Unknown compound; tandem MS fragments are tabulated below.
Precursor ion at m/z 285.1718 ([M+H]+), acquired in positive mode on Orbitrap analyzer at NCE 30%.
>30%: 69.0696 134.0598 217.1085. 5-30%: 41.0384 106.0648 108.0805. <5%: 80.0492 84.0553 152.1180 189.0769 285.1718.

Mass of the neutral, [M+H]+ basis: 285.1718 - 1.0073 = 284.1645 Da
7 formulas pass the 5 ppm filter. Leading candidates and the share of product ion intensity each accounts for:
C13H21FN4O2 -1.2 ppm, 82%
C16H20N4O +2.9 ppm, 100%
C14H25N2O2P -3.0 ppm, 81%
Fragment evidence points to C16H20N4O; deviation +2.9 ppm, 9 rings plus double bonds.
Top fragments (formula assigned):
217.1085 C11H13N4O+, loss of C5H8
134.0598 C8H8NO+, loss of C8H13N3
108.0805 C7H10N+, loss of C9H11N3O
106.0648 C7H8N+, loss of C9H13N3O
69.0696 C5H9+, loss of C11H12N4O
41.0384 C3H5+, loss of C13H16N4O
Cleavage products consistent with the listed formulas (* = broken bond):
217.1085 *n1cc(NC(=O)c2cc[nH]c2C2CC2)cn1
134.0598 *C(=O)c1cc[nH]c1C1CC1
108.0805 *c1cc[nH]c1C1CC1
106.0648 *c1cc[nH]c1C1CC1
The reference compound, CC(C1CC1)n1cc(NC(=O)c2cc[nH]c2C2CC2)cn1, has the formula C16H20N4O.
